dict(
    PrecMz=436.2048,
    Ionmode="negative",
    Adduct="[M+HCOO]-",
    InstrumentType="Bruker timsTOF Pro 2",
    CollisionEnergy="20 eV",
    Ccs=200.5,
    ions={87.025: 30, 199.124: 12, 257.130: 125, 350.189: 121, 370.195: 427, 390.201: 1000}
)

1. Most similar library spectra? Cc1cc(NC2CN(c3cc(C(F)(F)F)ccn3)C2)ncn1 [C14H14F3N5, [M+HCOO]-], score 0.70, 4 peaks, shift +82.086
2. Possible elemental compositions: C21H27F2N3O2 (-1.4 ppm), C17H34N3O3PS (+1.9 ppm), C22H31FNO2P (-2.7 ppm), C23H31ClFNO (-3.1 ppm), C16H30F5N3S (-3.7 ppm); 61 CHNOPSFCl formulas within 10 ppm
3. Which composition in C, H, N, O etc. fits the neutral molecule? C21H27F2N3O2
4. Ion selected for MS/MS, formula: C22H28F2N3O4-
5. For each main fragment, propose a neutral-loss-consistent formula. 390.201 C21H26F2N3O2-; 257.130 C15H17N2O2-; 87.025 C4H4FO-
6. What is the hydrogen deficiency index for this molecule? 9
7. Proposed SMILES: O=C(Cn1c(C2CCCCC2)nc2ccccc21)N1CCOCC1CC(F)F
8. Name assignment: 2-(2-cyclohexyl-1H-1,3-benzodiazol-1-yl)-1-[3-(2,2-difluoroethyl)morpholin-4-yl]ethan-1-one
